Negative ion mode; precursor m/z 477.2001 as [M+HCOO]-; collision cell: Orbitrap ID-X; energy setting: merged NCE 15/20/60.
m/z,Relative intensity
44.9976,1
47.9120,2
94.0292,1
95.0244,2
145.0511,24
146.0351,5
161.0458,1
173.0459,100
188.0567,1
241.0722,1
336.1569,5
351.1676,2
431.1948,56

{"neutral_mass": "432.2022", "neutral_losses": "CH2O2 (formic acid from the adduct) to 431.1948", "formula": "C22H24N8O2", "rdbe": "15", "groups": "amide, aniline nitrogen, pyridine, piperazine, furan", "smiles": "O=C(CCc1nnc2ccc(NCc3ccco3)nn12)N1CCN(c2ccccn2)CC1"}
